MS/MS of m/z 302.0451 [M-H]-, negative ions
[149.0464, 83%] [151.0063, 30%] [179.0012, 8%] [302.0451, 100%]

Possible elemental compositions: C13H10ClN5O2 (+0.2 ppm), C8H15F2N3O3S2 (+0.3 ppm), C9H15ClFNO7 (+0.9 ppm); 29 CHNOPSFCl formulas within 5 ppm. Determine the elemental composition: C13H10ClN5O2. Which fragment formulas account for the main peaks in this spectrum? 179.0012 C8H4ClN2O-, 151.0063 C7H4ClN2-. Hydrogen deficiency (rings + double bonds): 11. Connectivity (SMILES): Cn1nccc1C(=O)Nc1nnc(-c2ccccc2Cl)o1. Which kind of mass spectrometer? Orbitrap ID-X. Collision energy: NCE 20.
